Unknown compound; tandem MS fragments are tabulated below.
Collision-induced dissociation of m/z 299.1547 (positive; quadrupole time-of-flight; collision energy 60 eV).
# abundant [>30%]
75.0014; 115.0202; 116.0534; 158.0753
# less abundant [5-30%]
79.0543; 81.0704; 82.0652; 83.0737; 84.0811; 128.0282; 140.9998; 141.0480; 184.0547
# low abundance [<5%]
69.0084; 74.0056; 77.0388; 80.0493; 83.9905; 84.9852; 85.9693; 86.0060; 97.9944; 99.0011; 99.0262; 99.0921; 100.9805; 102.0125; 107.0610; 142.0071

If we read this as [M+H]+, the neutral should be 299.1547 - 1.0073 = 298.1474 Da.
Only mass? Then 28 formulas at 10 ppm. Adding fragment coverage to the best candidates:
C10H23FN4O3S -0.2 ppm, 83%
C11H27N2O3PS -1.9 ppm, 84%
C13H22N4O2S +3.6 ppm, 100%
C8H23ClN8S +6.5 ppm, 88%
C8H20F2N8S -8.5 ppm, 89%
Top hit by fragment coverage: C13H22N4O2S [+3.6 ppm, RDBE 5]
Proposed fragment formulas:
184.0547 C7H10N3OS+, loss of C6H13NO
158.0753 C6H12N3S+, loss of C7H11NO2
141.0480 C6H9N2S+, loss of C7H14N2O2
128.0282 C4H6N3S+, loss of C9H17NO2
84.0811 C5H10N+, loss of C8H13N3O2S
83.0737 C5H9N+, loss of C8H14N3O2S
82.0652 C5H8N+, loss of C8H15N3O2S
81.0704 C6H9+, loss of C7H14N4O2S
79.0543 C6H7+, loss of C7H16N4O2S
Our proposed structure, CCCCc1nnc(NC(=O)NC2(CO)CCCC2)s1, matches the formula C13H22N4O2S.
